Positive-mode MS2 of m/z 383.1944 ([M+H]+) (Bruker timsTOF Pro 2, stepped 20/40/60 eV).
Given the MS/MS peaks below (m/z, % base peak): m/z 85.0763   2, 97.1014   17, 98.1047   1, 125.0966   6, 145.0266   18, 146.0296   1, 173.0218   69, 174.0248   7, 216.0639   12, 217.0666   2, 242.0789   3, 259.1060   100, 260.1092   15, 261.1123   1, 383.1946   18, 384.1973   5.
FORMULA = C20H25F3N2O2
SMILES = C1CCCC(CC(=O)N2CCN(C(=O)c3cccc(C(F)(F)F)c3)CC2)C1
NAME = 2-cyclohexyl-1-{4-[3-(trifluoromethyl)benzoyl]piperazin-1-yl}ethan-1-one
